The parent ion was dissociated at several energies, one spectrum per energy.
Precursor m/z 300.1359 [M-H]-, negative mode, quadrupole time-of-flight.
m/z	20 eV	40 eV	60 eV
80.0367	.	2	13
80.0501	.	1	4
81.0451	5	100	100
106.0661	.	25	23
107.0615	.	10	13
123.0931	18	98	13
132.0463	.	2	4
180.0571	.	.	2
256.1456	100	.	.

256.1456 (C15H18N3O-) rules the low-energy spectrum, and 81.0451 (C4H5N2-) rules the high-energy one.
Proposed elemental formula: C16H19N3O3. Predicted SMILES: Cc1c(C(=O)Nc2ccccc2CC(=O)O)cnn1C(C)C.
